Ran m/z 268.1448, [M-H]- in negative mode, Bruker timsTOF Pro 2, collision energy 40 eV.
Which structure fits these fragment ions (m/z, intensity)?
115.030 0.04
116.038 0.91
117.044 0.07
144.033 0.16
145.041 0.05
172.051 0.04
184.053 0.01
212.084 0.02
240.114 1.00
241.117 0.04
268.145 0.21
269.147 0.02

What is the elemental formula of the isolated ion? C16H18N3O-. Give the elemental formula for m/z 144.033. C8H4N2O-. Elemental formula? C16H19N3O. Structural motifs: amide; benzene ring; pyrrolidine; imidazole. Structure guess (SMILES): O=C(c1ccc2[nH]cnc2c1)N1CCCC1C1CCC1.
